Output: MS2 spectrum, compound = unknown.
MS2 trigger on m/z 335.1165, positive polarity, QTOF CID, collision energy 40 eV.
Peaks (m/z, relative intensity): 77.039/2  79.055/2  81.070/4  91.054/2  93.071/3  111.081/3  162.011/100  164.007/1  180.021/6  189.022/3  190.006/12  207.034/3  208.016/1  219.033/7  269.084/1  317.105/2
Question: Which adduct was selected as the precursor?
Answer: [M+H]+
Question: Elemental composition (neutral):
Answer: C17H19ClN2O3
Question: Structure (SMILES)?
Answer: O=C(NCC1(CO)CCOCC1)c1ccc2ccc(Cl)cc2n1
